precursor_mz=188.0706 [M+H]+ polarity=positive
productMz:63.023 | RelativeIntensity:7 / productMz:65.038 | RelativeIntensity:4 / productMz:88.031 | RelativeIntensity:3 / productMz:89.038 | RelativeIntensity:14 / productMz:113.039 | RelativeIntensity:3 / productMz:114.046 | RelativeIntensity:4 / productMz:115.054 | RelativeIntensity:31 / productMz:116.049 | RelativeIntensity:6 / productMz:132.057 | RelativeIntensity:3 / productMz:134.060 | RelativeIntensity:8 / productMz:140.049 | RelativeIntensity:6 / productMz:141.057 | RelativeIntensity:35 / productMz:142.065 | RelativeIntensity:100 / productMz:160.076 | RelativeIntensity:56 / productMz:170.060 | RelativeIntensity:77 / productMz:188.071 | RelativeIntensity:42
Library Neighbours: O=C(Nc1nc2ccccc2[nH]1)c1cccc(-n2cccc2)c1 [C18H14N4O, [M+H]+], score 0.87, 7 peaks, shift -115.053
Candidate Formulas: C11H9NO2 (0.0 ppm), C6H10ClN5 (+4.5 ppm), C6H12F3NS (-5.0 ppm)
Formula: C11H9NO2
Fragments: 170.060 C11H8NO+; 160.076 C10H10NO+; 142.065 C10H8N+
Smiles: c12ncccc1cccc2CC(=O)O
Name: Quinolin-8-yl-acetic acid
Instrument: Orbitrap ID-X, MSn scans merged into one pseudo-MS2
Collision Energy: NCE 15/20/30/40/60 merged
